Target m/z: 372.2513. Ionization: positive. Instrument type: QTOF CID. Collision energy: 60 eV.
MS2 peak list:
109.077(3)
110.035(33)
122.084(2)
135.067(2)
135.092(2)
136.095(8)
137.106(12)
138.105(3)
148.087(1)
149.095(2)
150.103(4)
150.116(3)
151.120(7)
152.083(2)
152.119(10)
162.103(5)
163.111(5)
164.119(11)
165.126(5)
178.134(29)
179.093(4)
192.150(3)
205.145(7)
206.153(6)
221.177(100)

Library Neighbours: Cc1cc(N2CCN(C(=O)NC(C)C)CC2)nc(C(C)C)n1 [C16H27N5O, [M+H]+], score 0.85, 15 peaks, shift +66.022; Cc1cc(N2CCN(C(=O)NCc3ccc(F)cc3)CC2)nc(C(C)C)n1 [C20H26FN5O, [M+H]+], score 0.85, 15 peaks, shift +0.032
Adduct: [M+H]+
Formula: C19H29N7O
Groups: amide, piperazine, pyrazole, pyrimidine
Smiles: Cc1cc(N2CCN(C(=O)c3cnn(C(C)C)c3N)CC2)nc(C(C)C)n1
